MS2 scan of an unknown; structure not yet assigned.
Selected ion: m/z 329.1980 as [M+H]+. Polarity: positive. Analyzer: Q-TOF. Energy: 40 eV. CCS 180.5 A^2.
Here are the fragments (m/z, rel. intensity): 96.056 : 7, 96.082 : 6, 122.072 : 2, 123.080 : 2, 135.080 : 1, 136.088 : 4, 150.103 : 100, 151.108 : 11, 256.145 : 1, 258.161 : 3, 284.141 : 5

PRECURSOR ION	C18H25N4O2+
FRAGMENTS	284.141 C16H18N3O2+, 150.103 C8H12N3+, 136.088 C7H10N3+, 96.056 C4H6N3+
NEUTRAL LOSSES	C2H7N (dimethylamine or ethylamine) to 284.141
FORMULA	C18H24N4O2
SMILES	C(C)NC(=O)c1cccc(C)c1OCc1nnc2n1CCCCC2
